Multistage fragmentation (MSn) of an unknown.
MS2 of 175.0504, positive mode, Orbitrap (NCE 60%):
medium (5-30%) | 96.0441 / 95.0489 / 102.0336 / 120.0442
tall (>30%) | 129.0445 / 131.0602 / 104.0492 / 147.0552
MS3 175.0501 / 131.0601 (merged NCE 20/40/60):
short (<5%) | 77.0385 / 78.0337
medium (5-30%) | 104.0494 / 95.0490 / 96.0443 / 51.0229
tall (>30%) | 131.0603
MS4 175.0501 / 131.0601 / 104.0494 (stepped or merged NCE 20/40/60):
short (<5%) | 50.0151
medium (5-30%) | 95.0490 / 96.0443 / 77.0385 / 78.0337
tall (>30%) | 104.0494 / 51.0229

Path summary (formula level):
C9H7N2O2+, minus CO2 gives C8H7N2+, minus CHN gives C7H6N+
Ion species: [M+H]+
Best-fit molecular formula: C9H6N2O2
Which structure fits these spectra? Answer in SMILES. c1cnc2cc(C(=O)O)cnc2c1
